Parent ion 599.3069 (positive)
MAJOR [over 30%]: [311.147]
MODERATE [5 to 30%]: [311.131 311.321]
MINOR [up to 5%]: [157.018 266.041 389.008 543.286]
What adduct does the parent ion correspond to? [2M+Na]+
Give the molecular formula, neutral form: C15H20N4O2
Any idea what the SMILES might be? O=C(CCCNC(=O)C1CC1)Nc1cnc(C2CC2)nc1
Annotated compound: 4-(cyclopropylformamido)-N-(2-cyclopropylpyrimidin-5-yl)butanamide
MS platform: Bruker timsTOF Pro 2
Which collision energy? 60 eV
Collision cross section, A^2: 239.0
